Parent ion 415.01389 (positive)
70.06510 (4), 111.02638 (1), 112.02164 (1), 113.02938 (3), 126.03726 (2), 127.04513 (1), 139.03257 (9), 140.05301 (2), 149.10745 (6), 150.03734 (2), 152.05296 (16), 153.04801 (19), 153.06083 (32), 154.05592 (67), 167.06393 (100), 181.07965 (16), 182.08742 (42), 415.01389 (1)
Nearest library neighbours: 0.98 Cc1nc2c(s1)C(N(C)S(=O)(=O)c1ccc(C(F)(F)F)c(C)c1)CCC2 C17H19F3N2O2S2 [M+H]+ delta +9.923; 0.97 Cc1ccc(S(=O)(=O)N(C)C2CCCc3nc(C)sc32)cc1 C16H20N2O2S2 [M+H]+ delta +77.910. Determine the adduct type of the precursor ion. [M+H]+. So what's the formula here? C16H19BrN2O2S2. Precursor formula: C16H20BrN2O2S2+. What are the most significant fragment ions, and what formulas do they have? 182.08742 C9H14N2S+, 167.06393 C8H11N2S+, 154.05592 C7H10N2S+. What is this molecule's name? 2-bromo-N,5-dimethyl-N-(2-methyl-4,5,6,7-tetrahydro-1,3-benzothiazol-7-yl)benzene-1-sulfonamide. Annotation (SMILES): Cc1ccc(Br)c(S(=O)(=O)N(C)C2CCCc3nc(C)sc32)c1. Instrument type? Orbitrap ID-X. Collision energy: NCE 45.
